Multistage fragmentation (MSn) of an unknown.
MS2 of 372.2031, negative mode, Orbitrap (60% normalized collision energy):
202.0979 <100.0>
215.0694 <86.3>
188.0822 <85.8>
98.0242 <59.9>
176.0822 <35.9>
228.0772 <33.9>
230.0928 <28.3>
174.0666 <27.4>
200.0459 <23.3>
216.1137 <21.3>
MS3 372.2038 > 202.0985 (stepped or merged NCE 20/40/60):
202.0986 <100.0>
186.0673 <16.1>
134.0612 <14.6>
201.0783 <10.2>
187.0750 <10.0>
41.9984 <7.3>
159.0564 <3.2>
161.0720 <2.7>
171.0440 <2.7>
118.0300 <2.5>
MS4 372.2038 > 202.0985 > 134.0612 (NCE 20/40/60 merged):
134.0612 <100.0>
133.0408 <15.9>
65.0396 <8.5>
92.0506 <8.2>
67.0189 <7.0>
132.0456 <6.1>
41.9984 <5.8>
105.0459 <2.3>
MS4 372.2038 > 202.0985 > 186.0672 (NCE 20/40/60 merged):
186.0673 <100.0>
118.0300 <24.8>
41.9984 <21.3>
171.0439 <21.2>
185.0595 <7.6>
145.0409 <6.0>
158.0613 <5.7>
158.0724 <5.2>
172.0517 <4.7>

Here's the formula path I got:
C19H26N5O3- -(C8H14N2O2)-> C11H12N3O- -(CH4)-> C10H8N3O-
{"adduct": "[M-H]-", "formula": "C19H27N5O3", "smiles": "Cc1nn(C)c2[nH]c(=O)c(CCC(=O)NCC(=O)N3CCCCC3)c(C)c12"}
